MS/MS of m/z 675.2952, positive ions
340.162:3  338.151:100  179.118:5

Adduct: [2M+H]+. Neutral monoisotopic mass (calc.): 337.1426. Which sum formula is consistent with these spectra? C19H19N3O3. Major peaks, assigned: 338.151 C19H20N3O3+, 179.118 C10H15N2O+. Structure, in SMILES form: O=C(Cc1noc2ccccc12)N1CCC(OCc2ccncc2)C1. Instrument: Bruker timsTOF Pro 2. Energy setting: 40 eV. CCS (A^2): 242.4.
